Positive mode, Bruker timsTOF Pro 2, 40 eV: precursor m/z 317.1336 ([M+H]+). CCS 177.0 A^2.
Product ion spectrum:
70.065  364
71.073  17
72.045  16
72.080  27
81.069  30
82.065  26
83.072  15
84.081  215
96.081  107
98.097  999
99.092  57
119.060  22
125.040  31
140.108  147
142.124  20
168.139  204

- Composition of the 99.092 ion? C5H11N2+
- Characteristic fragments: 84.081 = tetrahydropyridinium (piperidine type)
- Best-fit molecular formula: C14H21FN2O3S
- Canonical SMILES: CN1CCCC(N(C)S(=O)(=O)c2ccc(F)c(OC)c2)C1
